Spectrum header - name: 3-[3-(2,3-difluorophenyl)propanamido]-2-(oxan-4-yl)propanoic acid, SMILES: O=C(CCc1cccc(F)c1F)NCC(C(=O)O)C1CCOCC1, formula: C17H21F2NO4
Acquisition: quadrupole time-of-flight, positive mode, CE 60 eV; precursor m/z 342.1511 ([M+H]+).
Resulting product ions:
TALL, > 30 %: 95.0495	101.0391	141.0515 | MEDIUM, 5–30 %: 67.0548	75.0238	77.0389	79.0546	81.0703	83.0496	91.0546	93.0701	97.0651	115.0361	121.0449	127.0359 | SHORT, ≤ 5 %: 129.0449
